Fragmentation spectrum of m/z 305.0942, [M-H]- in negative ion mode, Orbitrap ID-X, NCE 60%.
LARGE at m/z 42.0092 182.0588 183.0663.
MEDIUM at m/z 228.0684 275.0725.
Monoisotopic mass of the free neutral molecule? 306.1029
What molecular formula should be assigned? C16H11FN6
What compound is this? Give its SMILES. Nc1c(-c2nnnn2-c2ccc(F)cc2)cnc2ccccc12
